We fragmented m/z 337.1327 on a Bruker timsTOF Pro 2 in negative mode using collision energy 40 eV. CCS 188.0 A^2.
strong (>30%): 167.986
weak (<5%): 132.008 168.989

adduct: [M-H]-
formula: C17H23ClN2O3
smiles: COc1ccc(NC(=O)CN2CCOC3(CCCC3)C2)cc1Cl
